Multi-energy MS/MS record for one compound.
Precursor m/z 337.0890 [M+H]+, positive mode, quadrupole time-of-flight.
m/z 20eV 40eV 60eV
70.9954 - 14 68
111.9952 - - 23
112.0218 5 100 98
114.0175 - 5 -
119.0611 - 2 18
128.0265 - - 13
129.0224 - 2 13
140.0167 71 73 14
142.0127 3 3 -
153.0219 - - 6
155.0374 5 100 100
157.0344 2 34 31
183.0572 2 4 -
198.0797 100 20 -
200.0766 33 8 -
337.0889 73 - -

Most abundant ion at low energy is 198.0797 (C9H13ClN3+); at high energy it is 155.0374 (C7H8ClN2+).
fragments: 198.0797 C9H13ClN3+; 155.0374 C7H8ClN2+; 140.0167 C6H6NOS+; 119.0611 C7H7N2+; 112.0218 C5H6NS+; 111.9952 C5H3ClN+
formula: C15H17ClN4OS
smiles: Cc1nc(CC(=O)N2CCN(c3ncccc3Cl)CC2)cs1
